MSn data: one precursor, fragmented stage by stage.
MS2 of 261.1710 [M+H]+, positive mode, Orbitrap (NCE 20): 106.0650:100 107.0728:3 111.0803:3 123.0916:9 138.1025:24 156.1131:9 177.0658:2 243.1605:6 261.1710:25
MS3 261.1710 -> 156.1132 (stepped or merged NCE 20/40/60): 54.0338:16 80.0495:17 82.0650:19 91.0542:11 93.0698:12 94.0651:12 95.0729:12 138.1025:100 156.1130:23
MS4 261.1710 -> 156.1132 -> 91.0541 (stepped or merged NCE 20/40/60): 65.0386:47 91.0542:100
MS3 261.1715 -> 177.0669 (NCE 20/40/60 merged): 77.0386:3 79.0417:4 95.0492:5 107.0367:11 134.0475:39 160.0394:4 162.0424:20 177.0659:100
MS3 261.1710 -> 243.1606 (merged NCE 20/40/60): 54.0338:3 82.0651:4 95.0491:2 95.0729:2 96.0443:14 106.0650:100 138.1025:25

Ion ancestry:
C14H21N4O+ -(C7H7N)-> C7H14N3O+ -(H7N3O)-> C7H7+
C14H21N4O+ -(H2O)-> C14H19N4+
Top-ranked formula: C14H20N4O. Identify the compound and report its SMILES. CC(C)C(O)Cc1cn(C(C)c2ccccn2)nn1.
